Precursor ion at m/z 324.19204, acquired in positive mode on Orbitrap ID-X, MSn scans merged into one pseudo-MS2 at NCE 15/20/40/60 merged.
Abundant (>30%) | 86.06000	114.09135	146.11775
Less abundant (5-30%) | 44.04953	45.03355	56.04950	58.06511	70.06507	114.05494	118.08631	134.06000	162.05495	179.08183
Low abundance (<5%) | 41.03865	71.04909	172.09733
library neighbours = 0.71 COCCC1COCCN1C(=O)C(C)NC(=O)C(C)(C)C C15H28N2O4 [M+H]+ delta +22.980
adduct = [M+H]+
formula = C16H25N3O4
rdbe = 6
smiles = CCc1c(C(=O)N2CCOCC2CCOC)[nH]c(C)c1C(N)=O
